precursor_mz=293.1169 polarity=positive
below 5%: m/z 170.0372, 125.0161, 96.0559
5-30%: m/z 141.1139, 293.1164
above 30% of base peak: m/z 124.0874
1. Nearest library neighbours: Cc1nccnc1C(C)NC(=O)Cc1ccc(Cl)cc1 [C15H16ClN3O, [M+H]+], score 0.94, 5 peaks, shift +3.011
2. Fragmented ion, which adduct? [M+H]+
3. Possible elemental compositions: C14H17ClN4O (+1.8 ppm), C13H17N4O2P (+2.4 ppm), C12H13FN6O2 (+4.2 ppm); 41 CHNOPSFCl formulas within 10 ppm
4. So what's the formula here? C14H17ClN4O
5. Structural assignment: CCC(NC(=O)Cc1cccc(Cl)c1)c1nc(C)n[nH]1
6. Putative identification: 2-(3-chlorophenyl)-N-[1-(3-methyl-1H-1,2,4-triazol-5-yl)propyl]acetamide
7. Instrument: Bruker timsTOF Pro 2
8. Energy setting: 20 eV
9. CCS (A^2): 170.6
